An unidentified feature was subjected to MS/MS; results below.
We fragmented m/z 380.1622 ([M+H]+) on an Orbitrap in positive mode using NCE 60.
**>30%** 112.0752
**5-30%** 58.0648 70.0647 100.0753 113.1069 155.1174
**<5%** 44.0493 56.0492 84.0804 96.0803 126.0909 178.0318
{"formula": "C18H25N3O4S", "smiles": "COC(=O)c1c(NC(=O)CN2CCCN(C(C)=O)CC2)sc2c1CCC2", "name": "methyl 2-{[(4-acetyl-1,4-diazepan-1-yl)acetyl]amino}-5,6-dihydro-4H-cyclopenta[b]thiophene-3-carboxylate"}
